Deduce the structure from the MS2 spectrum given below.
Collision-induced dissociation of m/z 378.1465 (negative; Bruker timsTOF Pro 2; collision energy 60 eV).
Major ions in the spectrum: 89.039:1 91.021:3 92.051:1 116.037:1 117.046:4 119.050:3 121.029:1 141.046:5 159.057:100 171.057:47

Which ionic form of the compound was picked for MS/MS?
[M-H]-
Elemental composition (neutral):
C21H21N3O4
Translate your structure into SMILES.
CC(NC(=O)CCCc1nc2ccccc2c(=O)[nH]1)c1ccc2c(c1)OCO2
